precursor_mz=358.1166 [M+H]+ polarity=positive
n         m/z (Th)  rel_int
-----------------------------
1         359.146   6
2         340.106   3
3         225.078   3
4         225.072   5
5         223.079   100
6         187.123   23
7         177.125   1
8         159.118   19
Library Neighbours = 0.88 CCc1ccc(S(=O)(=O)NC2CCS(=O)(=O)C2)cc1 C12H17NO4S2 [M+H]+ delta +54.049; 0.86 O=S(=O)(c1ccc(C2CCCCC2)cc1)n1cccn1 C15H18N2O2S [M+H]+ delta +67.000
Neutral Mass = 357.1069
Formula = C16H23NO4S2
Groups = sulfone, sulfonamide, benzene ring
Smiles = O=S1(=O)CCC(NS(=O)(=O)c2ccc(C3CCCCC3)cc2)C1
Instrument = Bruker timsTOF Pro 2
Collision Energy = 20 eV
Ccs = 187.8
